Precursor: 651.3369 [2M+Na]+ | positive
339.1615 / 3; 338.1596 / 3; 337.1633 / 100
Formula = C17H22N4O2
Instrument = Bruker timsTOF Pro 2
Collision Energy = 20 eV
Ccs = 248.5
